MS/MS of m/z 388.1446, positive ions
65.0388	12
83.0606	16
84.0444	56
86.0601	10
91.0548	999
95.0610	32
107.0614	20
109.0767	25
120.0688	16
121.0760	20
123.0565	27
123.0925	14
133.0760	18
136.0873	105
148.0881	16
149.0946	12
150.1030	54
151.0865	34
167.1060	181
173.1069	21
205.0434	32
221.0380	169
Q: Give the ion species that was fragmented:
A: [M+H]+
Q: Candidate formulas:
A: C18H21N5O3S (+2.1 ppm), C17H23ClFN3O4 (+3.1 ppm), C13H22ClN9OS (+4.3 ppm), C17H25NO7S (+5.6 ppm); 111 CHNOPSFCl formulas within 10 ppm
Q: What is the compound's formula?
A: C18H21N5O3S
Q: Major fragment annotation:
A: 221.0380 C10H9N2O2S+; 150.1030 C8H12N3+; 136.0873 C7H10N3+; 91.0548 C7H7+; 84.0444 C4H6NO+
Q: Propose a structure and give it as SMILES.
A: Cn1cc(C2OCCC2NS(=O)(=O)c2cnn(Cc3ccccc3)c2)cn1
Q: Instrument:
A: Bruker timsTOF Pro 2
Q: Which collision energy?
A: 40 eV
Q: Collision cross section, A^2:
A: 188.9
